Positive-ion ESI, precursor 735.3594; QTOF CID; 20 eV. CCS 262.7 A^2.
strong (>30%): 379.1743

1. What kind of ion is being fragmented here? [2M+Na]+
2. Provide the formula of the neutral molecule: C19H24N4O3
3. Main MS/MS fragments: 379.1743 C19H24N4NaO3+
4. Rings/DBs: 10
